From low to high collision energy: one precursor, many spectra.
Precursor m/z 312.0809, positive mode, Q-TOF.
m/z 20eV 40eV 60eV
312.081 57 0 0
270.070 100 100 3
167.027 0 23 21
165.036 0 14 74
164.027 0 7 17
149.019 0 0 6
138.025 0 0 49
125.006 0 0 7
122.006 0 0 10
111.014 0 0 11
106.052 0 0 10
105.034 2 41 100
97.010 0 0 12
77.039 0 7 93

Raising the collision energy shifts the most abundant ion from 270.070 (C14H12N3OS+) to 105.034 (C7H5O+).
1. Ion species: [M+H]+
2. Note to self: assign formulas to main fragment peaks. 270.070 C14H12N3OS+; 164.027 C7H6N3S+; 105.034 C7H5O+; 77.039 C6H5+
3. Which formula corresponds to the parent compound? C16H13N3O2S
4. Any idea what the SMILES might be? CC(=O)Nc1nc2ccc(NC(=O)c3ccccc3)cc2s1
